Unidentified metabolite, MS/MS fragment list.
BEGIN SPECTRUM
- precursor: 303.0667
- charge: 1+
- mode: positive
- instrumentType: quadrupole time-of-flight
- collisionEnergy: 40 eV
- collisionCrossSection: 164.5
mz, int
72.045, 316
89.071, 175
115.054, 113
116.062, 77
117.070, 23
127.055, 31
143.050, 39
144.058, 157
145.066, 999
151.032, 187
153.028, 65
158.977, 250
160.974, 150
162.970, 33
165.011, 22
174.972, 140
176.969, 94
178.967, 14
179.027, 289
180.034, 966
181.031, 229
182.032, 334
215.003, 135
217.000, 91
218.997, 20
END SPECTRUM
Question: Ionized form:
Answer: [M+H]+
Question: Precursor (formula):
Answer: C13H17Cl2N2O2+
Question: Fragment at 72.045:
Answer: C3H6NO+
Question: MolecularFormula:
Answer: C13H16Cl2N2O2
Question: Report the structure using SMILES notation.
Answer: CN(C)C(=O)NC1CCCOc2c1ccc(Cl)c2Cl
